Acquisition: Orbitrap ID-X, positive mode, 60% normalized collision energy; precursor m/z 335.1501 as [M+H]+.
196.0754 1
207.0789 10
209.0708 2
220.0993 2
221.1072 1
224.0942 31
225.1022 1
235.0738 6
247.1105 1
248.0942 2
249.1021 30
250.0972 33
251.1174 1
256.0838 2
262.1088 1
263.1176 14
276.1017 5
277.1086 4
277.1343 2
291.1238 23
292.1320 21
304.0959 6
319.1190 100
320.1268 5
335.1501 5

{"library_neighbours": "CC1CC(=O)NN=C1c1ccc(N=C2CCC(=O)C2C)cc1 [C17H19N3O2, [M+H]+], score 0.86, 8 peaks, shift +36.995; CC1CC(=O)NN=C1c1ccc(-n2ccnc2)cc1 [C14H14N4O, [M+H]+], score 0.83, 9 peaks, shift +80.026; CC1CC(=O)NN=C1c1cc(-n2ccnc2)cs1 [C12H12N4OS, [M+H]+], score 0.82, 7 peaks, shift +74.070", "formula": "C19H18N4O2", "class": "Phenylbenzimidazoles", "smiles": "COc1ccc(-c2nc3ccc(C4=NNC(=O)CC4C)cc3[nH]2)cc1", "name": "pimobendan"}
